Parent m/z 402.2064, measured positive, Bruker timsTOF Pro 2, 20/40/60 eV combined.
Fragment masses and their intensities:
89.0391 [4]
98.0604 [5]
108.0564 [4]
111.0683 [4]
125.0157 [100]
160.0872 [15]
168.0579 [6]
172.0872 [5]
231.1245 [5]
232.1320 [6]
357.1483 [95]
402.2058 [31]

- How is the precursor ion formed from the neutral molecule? [M+H]+
- Determine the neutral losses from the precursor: C2H7N (dimethylamine or ethylamine) to 357.1483
- what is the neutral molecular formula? C21H28ClN5O
- Any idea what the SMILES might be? CN(C)CCN(Cc1cccc(Cl)c1)C(=O)C1CCN(c2cnccn2)CC1
